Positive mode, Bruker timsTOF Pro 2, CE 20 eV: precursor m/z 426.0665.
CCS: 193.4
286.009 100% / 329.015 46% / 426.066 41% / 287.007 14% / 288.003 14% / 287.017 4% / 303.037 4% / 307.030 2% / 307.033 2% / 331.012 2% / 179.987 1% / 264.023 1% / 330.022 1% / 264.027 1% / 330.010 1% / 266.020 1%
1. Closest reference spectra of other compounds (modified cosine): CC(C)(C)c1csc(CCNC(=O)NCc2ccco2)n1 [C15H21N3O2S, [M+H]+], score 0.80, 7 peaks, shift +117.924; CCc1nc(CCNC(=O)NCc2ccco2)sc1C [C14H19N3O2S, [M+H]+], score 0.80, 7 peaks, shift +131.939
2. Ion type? [M+Na]+
3. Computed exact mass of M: 403.0773
4. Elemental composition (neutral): C17H17N5O3S2
5. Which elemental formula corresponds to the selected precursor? C17H17N5NaO3S2+
6. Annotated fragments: 288.003 C11H6N5OS2+; 287.007 C12H7N4OS2+; 286.009 C11H9N3NaOS2+
7. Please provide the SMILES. Cc1ccc(Nc2nnc(SCC(=O)NC(=O)NCc3ccco3)s2)cc1
